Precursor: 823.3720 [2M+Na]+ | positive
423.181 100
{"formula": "C21H25FN4O3", "instrument": "Bruker timsTOF Pro 2", "collision_energy": "40 eV", "ccs": "267.9"}
